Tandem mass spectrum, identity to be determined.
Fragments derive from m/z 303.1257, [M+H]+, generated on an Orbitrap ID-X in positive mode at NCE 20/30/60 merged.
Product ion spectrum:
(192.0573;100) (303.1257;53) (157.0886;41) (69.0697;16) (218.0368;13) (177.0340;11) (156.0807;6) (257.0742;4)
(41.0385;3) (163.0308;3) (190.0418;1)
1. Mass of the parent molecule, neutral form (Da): 302.1186
2. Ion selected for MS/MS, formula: C17H20ClN2O+
3. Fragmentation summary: 218.0368 C12H9ClNO+; 192.0573 C11H11ClN+; 157.0886 C11H11N+; 156.0807 C11H10N+; 69.0697 C5H9+
4. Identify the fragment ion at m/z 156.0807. C11H10N+
5. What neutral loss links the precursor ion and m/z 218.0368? C5H11N
6. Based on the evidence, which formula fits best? C17H19ClN2O
7. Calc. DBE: 9
8. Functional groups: amide; benzene ring; aryl chloride
9. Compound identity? 5-(4-chlorophenyl)-N-cyclopentyl-2-methyl-1H-pyrrole-3-carboxamide
10. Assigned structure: O=C(NC1CCCC1)c1cc(-c2ccc(Cl)cc2)[nH]c1C
